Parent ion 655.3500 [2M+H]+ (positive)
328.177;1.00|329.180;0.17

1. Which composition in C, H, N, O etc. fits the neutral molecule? C17H21N5O2
2. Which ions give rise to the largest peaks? 328.177 C17H22N5O2+
3. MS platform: Bruker timsTOF Pro 2
4. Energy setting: 20 eV
5. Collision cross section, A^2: 244.3
